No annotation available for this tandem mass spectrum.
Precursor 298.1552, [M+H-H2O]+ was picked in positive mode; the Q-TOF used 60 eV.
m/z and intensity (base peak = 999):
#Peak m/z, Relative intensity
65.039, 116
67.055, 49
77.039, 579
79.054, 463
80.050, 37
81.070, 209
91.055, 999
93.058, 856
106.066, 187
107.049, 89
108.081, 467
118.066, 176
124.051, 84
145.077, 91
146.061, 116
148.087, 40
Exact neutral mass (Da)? 315.1583. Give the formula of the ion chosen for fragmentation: C17H20N3O2+. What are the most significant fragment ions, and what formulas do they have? 118.066 C8H8N+; 108.081 C7H10N+; 106.066 C7H8N+; 93.058 C6H7N+; 91.055 C7H7+; 81.070 C6H9+; 79.054 C6H7+; 77.039 C6H5+. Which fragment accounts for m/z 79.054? C6H7+. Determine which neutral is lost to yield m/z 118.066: C9H12N2O2. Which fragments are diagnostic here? 77.039 = phenyl. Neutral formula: C17H21N3O3. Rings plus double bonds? 9. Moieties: amide; alcohol; benzene ring. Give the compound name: 2-{5-[(1-hydroxycyclopentyl)methyl]-1,2,4-oxadiazol-3-yl}-N-(4-methylphenyl)acetamide. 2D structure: Cc1ccc(NC(=O)Cc2noc(CC3(O)CCCC3)n2)cc1.
